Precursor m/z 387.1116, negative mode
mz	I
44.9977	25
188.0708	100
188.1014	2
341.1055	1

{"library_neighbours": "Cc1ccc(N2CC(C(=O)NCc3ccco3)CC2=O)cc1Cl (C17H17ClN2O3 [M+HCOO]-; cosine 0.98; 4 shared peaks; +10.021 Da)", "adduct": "[M+HCOO]-", "neutral_mass": "342.1135", "candidate_formulas": "C19H19ClN2O2 (-0.3 ppm), C10H20F5N2O3P (+0.7 ppm), C9H16F6N4O3 (+2.2 ppm), C13H23FO7S (-4.3 ppm), C17H18N4O2S (-4.8 ppm); 36 CHNOPSFCl formulas within 5 ppm", "formula": "C19H19ClN2O2", "fragments": "188.0708 C11H10NO2-", "name": "N-benzyl-1-(3-chloro-2-methylphenyl)-5-oxopyrrolidine-3-carboxamide", "smiles": "Cc1c(Cl)cccc1N1CC(C(=O)NCc2ccccc2)CC1=O", "instrument": "Orbitrap ID-X", "collision_energy": "NCE 20%"}
